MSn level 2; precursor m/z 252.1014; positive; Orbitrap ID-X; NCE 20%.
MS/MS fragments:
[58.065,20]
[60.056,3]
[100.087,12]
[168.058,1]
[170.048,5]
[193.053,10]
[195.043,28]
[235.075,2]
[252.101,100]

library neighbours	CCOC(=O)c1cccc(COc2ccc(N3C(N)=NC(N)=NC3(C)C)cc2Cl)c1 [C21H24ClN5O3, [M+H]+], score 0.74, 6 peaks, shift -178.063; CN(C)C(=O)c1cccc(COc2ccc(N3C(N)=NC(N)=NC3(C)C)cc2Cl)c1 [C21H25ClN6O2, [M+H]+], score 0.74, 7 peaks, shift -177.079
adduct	[M+H]+
formula	C11H14ClN5
fragments	195.043 C8H8ClN4+; 100.087 C4H10N3+; 58.065 C3H8N+
smiles	CC1(C)N=C(N)N=C(N)N1c1ccc(Cl)cc1
name	Cycloguanil
